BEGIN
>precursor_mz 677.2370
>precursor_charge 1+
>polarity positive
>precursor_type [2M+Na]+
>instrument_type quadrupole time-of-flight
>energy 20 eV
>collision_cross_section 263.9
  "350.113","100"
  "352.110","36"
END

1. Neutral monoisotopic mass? 327.1237
2. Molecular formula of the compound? C16H22ClNO4
3. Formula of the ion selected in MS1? C32H44Cl2N2NaO8+
